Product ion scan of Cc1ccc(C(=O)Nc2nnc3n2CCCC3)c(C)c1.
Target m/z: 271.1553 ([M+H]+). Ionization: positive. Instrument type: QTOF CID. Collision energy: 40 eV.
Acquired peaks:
DOMINANT [> 30 %]: 105.0702 [C8H9+] / 133.0657 [C9H9O+]
INTERMEDIATE [5–30 %]: 77.0388 [C6H5+] / 79.0546 / 103.0546 [C8H7+]
